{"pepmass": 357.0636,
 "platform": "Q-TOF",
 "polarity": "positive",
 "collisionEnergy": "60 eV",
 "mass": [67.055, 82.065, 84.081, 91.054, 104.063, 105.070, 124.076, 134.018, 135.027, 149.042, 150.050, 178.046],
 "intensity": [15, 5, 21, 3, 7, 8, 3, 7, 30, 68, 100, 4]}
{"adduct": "[M+H]+", "formula": "C15H21BrN2OS", "smiles": "Cc1cc(SCC(=O)NCC(N)C2CC2)c(C)cc1Br", "name": "N-(2-amino-2-cyclopropylethyl)-2-[(4-bromo-2,5-dimethylphenyl)sulfanyl]acetamide"}
